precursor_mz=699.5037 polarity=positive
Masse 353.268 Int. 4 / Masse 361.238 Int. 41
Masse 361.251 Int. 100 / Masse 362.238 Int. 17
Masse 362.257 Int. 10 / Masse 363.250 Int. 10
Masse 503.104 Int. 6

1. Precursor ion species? [2M+Na]+
2. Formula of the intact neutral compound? C19H34N2O3
3. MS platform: Bruker timsTOF Pro 2
4. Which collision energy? 40 eV
5. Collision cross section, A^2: 280.7
